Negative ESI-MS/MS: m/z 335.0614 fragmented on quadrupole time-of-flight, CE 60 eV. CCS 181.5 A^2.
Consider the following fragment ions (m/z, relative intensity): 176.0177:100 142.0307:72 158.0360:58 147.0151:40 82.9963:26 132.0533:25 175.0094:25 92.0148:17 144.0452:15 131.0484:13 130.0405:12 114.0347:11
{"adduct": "[M-H]-", "neutral_mass": "336.0681", "formula": "C17H12N4O2S", "groups": "amide, benzene ring, pyridine, thiophene, pyrazole", "smiles": "O=C(Nc1ccc2[nH]ncc2c1)c1ccc(-c2cccs2)[nH]c1=O"}
